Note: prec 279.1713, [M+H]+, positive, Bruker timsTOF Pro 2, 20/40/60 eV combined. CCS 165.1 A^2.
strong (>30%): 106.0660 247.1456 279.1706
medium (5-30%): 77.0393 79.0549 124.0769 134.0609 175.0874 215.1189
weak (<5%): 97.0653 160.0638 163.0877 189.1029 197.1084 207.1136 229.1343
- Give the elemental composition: C15H22N2O3
- Translate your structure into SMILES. CCc1ccnc(C(=O)N2CC(OC)CC2COC)c1
